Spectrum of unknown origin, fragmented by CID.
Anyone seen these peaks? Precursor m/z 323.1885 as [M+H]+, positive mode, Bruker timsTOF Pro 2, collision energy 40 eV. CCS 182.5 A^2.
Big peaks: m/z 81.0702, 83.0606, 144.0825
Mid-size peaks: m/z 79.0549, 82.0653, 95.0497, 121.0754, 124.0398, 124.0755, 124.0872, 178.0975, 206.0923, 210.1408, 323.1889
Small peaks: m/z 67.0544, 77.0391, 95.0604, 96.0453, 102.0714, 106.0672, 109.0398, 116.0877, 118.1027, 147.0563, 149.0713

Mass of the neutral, [M+H]+ basis: 323.1885 - 1.0073 = 322.1812 Da
Got 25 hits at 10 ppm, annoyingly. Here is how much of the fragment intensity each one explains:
C9H23FN10S +0.1 ppm, 94%
C17H27N2O2P +0.6 ppm, 95%
C16H23FN4O2 +2.2 ppm, 100%
C16H26N4OS -4.7 ppm, 95%
C19H22N4O +5.8 ppm, 95%
Assigning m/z 206.0923 as C10H12N3O2+ works for C16H23FN4O2; the same peak has no subformula in C19H22N4O.
We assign C16H23FN4O2, which fits the MS/MS peaks best (+2.2 ppm; RDBE = 7).
Fragment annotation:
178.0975 C9H12N3O+, loss of C7H12FNO
144.0825 C7H11FNO+, loss of C9H13N3O
124.0872 C6H10N3+, loss of C10H14FNO2
95.0497 C6H7O+, loss of C10H17FN4O
83.0606 C4H7N2+, loss of C12H17FN2O2
82.0653 C5H8N+, loss of C11H16FN3O2
81.0702 C6H9+, loss of C10H15FN4O2
Give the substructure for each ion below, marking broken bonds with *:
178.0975 *C1CC(=O)N(C)C1c1ccnn1C
144.0825 *C(=O)N1CCC(CF)CC1
124.0872 *C(c1ccnn1C)N(*)C
83.0606 *c1ccnn1C
All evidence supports C16H23FN4O2 with the connectivity CN1C(=O)CC(C(=O)N2CCC(CF)CC2)C1c1ccnn1C.
